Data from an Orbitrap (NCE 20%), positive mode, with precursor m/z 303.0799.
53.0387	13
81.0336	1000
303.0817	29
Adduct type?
[M+H]+
Possible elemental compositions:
C15H14N2O3S (+0.4 ppm), C8H20ClN4O2PS (-2.3 ppm), C10H17F3N2OS2 (-2.7 ppm), C16H7FN6 (+3.3 ppm); 29 CHNOPSFCl formulas within 5 ppm
State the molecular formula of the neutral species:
C15H14N2O3S
What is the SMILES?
COc1ccc2sc(N(Cc3ccco3)C(C)=O)nc2c1
